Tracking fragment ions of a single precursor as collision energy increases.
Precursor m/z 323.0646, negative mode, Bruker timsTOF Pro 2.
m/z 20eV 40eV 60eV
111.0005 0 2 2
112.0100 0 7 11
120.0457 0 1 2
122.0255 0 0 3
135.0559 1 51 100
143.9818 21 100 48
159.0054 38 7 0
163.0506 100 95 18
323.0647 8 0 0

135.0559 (C7H7N2O-) becomes the base peak at high energy, while 163.0506 (C8H7N2O2-) holds that role at low energy.
1. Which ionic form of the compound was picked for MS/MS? [M-H]-
2. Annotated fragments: 163.0506 C8H7N2O2-; 159.0054 C5H7N2S2-; 143.9818 C4H4N2S2-; 135.0559 C7H7N2O-; 112.0100 C4H4N2S-
3. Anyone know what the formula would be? C13H16N4O2S2
4. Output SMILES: c1(NC(=O)Cc2c(C)nc(C)[nH]c2=O)nc(C)c(SC)s1
